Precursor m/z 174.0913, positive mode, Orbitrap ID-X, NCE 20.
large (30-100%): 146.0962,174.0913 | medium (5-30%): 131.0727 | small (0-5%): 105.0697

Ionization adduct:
[M+H]+
Candidate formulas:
C11H11NO (-0.2 ppm)
Give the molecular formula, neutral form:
C11H11NO
Parent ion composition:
C11H12NO+
Which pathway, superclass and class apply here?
Alkaloids > Tryptophan alkaloids
Any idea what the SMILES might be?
Cc1cccc2c(C=O)cn(C)c12
Exam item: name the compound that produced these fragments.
1,7-dimethyl-1H-indole-3-carbaldehyde
In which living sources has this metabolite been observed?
Lyngbya majuscula
